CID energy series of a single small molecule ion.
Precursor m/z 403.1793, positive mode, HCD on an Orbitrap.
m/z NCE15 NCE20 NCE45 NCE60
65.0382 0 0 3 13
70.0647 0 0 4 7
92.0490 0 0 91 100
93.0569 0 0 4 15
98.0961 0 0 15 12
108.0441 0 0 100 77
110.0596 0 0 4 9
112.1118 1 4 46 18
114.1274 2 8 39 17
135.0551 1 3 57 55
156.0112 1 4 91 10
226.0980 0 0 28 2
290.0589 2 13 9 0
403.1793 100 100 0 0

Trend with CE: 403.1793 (C20H27N4O3S+) dominant early, 92.0490 (C6H6N+) dominant late.
Q: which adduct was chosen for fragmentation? [M+H]+
Annotated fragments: 290.0589 C13H12N3O3S+; 156.0112 C6H6NO2S+; 135.0551 C7H7N2O+; 114.1274 C7H16N+; 112.1118 C7H14N+; 98.0961 C6H12N+; 93.0569 C6H7N+; 92.0490 C6H6N+
Which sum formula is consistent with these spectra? C20H26N4O3S
Best-matching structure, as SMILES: CC1CC(C)CN(S(=O)(=O)c2ccc(NC(=O)NCc3cccnc3)cc2)C1
